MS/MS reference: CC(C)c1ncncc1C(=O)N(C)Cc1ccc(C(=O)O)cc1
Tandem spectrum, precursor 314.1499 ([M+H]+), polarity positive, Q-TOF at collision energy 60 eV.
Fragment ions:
Mass         INTENSITY    Annotation
--------------------------------------
107.0495     100          C7H7O+
77.0391      30           C6H5+
135.0452     24           C8H7O2+
119.0609     19           C7H7N2+
94.0655      18
131.0609     12           C8H7N2+
121.0765     10           C7H9N2+
79.0549      8            C6H7+
149.0716     7            C8H9N2O+
104.0497     6            C7H6N+
80.0500      5
67.0549      5
137.0714     4            C7H9N2O+
81.0577      4
122.0602     4            C7H8NO+
89.0395      3            C7H5+
